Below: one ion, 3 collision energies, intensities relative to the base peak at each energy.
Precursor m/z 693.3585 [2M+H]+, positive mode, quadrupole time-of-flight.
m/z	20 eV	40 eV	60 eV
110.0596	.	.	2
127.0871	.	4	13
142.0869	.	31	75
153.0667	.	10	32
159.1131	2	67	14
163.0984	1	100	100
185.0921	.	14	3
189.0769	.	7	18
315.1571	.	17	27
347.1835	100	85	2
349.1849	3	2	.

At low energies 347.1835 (C16H23N6O3+) dominates the spectrum; 163.0984 (C8H11N4+) does so at high energies.
Q: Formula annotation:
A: C16H22N6O3
Q: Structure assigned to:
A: methyl 3-[({1,3-dimethyl-1H-pyrazolo[3,4-b]pyridin-5-yl}carbamoyl)amino]piperidine-1-carboxylate
Q: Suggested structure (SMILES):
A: COC(=O)N1CCCC(NC(=O)Nc2cnc3c(c2)c(C)nn3C)C1
